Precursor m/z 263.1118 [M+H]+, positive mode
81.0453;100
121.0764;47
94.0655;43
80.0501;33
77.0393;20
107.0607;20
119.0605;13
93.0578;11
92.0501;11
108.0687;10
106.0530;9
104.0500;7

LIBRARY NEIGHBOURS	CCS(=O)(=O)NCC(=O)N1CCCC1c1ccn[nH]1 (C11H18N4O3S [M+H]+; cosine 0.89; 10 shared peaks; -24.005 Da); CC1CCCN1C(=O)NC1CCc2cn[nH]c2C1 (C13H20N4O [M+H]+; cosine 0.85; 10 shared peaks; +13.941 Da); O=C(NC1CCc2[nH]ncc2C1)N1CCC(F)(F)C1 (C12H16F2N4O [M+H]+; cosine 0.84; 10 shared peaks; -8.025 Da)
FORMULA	C10H13F3N4O
FRAGMENTS	121.0764 C7H9N2+, 119.0605 C7H7N2+, 108.0687 C6H8N2+, 107.0607 C6H7N2+, 106.0530 C6H6N2+, 104.0500 C7H6N+, 94.0655 C6H8N+, 81.0453 C4H5N2+
SMILES	O=C(NCC(F)(F)F)N1CCCC1c1ccn[nH]1
INSTRUMENT	Bruker timsTOF Pro 2
COLLISION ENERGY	60 eV
CCS	152.1
